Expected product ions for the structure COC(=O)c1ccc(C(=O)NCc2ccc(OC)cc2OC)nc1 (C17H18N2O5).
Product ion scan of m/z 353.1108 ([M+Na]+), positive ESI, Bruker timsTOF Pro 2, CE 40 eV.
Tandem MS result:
78.0419 109 | 81.0715 75 | 91.0552 89 | 106.0420 49 | 121.0626 118 | 121.0653 130 |
151.0759 999 | 151.0829 130 | 152.0711 60 | 208.0975 47
Collision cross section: 192.9
